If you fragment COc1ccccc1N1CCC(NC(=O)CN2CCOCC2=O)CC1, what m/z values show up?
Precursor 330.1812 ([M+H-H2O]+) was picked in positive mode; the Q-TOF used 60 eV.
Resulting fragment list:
dominant | 103.055
intermediate | 77.039	84.081	130.066
minor | 82.065	104.050
Ion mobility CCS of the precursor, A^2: 181.9
